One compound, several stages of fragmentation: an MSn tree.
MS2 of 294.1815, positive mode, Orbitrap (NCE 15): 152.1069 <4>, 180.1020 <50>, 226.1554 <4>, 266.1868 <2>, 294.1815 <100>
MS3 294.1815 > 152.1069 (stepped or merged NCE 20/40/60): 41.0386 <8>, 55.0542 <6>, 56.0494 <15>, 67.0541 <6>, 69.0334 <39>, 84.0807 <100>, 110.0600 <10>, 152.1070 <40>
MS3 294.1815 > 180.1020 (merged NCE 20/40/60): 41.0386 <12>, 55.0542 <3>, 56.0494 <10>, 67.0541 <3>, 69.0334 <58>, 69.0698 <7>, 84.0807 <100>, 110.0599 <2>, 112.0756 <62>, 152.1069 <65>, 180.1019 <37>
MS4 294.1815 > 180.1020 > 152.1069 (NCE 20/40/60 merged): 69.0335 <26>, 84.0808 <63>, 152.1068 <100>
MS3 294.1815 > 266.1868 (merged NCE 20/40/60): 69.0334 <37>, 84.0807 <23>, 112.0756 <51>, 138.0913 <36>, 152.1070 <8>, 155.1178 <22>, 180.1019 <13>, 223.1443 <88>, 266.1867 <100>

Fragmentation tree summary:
C15H24N3O3+ -(C6H10N2O2)-> C9H14NO+
C15H24N3O3+ -(C5H10N2O)-> C10H14NO2+ -(CO)-> C9H14NO+
C15H24N3O3+ -(CO)-> C14H24N3O2+
1. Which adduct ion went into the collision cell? [M+H]+
2. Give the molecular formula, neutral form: C15H23N3O3
3. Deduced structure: CC1C(=O)NCCN1C(=O)C1CCCN(C(=O)C2CC2)C1
